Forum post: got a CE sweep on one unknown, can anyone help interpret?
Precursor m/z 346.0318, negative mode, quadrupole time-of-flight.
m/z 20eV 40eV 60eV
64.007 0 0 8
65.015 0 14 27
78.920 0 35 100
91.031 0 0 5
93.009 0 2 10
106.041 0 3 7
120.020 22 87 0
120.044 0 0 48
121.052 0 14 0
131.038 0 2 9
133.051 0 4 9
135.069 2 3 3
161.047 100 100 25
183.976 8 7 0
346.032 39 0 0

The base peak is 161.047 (C7H5N4O-) when the collision energy is low and 78.920 (Br-) when it is high.
1. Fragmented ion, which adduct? [M-H]-
2. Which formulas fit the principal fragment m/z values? 161.047 C7H5N4O-; 121.052 C5H5N4-; 78.920 Br-
3. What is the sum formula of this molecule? C14H14BrN5O
4. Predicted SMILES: Cc1cc(NC(=O)Cn2nc(C)c(C#N)c2N)ccc1Br
